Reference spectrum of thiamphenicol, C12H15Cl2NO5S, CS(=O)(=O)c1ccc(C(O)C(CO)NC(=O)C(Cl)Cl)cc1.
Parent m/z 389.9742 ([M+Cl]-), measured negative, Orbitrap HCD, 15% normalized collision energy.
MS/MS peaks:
Big peaks (> 30 %) at m/z 353.996 [C12H14Cl2NO5S-].
Mid-size peaks (5–30 %) at m/z 290.025 [C11H13ClNO4S-].
